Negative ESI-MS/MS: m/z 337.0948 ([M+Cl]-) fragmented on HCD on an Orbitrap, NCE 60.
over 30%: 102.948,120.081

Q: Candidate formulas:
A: C17H19FN2S (+0.3 ppm), C13H22ClF3O2 (-2.1 ppm), C9H23FN4O2S2 (+2.5 ppm), C14H20F2N2OS (-3.4 ppm); 18 CHNOPSFCl formulas within 5 ppm
Q: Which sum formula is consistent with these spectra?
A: C17H19FN2S
Q: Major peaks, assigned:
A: 120.081 C8H10N-
Q: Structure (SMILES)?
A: Cc1ccc(C)c(NC(=S)NCCc2ccc(F)cc2)c1
